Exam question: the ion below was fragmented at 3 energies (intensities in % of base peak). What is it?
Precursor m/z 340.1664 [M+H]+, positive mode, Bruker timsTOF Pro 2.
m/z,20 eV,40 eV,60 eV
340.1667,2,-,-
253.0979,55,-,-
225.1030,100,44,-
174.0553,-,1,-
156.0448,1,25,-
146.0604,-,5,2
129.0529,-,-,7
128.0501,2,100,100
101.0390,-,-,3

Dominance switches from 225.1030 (C14H13N2O+) to 128.0501 (C9H6N+) across the collision energy range.
fragments: 253.0979 C15H13N2O2+, 225.1030 C14H13N2O+, 156.0448 C10H6NO+, 128.0501 C9H6N+
formula: C19H21N3O3
smiles: O=C(C1CCCN1C(=O)c1nccc2ccccc12)N1CCOCC1
